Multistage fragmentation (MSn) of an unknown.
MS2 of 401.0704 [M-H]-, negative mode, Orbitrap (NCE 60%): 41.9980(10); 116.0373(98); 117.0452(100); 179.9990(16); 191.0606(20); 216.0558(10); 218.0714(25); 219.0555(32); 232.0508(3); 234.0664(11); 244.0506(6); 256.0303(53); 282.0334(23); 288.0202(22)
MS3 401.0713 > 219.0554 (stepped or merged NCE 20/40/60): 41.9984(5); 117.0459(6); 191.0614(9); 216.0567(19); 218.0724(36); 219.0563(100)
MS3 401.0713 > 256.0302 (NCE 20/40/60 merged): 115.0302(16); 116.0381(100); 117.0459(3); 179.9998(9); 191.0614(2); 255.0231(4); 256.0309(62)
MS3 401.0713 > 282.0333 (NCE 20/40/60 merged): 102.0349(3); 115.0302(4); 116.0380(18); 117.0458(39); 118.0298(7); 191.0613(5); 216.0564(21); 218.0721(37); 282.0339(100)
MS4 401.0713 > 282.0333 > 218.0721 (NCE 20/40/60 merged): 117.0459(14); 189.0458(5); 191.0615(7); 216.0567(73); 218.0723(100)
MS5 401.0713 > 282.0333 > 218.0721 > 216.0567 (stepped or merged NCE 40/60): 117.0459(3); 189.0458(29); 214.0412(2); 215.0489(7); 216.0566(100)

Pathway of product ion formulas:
C21H13N4O3S- -(C8H5N2O)-> C13H8N2O2S-
C21H13N4O3S- -(C7H5NO)-> C14H8N3O2S-
formula	C21H14N4O3S
smiles	N#Cc1ccc(NS(=O)(=O)c2cccc(-c3nc(-c4ccccc4)no3)c2)cc1
name	N-(4-CYANOPHENYL)-3-(3-PHENYL-1,2,4-OXADIAZOL-5-YL)BENZENE-1-SULFONAMIDE
